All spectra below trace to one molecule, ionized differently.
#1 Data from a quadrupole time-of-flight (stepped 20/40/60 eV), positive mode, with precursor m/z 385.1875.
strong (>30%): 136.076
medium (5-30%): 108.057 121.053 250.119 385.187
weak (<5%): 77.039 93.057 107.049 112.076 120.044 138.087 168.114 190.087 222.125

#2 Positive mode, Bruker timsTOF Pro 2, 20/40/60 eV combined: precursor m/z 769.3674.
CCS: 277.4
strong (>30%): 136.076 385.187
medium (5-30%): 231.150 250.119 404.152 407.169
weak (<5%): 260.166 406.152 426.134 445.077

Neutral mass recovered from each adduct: 384.1802 from 385.1875 as [M+H]+; 384.1801 from 769.3674 as [2M+H]+.
Which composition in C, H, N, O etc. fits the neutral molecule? C20H24N4O4
Exercise: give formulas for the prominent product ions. from the [2M+H]+ precursor, 385.187 C20H25N4O4+; 250.119 C12H16N3O3+; 231.150 C14H19N2O+; 136.076 C8H10NO+
Elucidated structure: COc1cccc(N2CC(C(=O)N3CCC(c4nc(C)no4)CC3)CC2=O)c1
Which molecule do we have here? 1-(3-methoxyphenyl)-4-[4-(3-methyl-1,2,4-oxadiazol-5-yl)piperidine-1-carbonyl]pyrrolidin-2-one
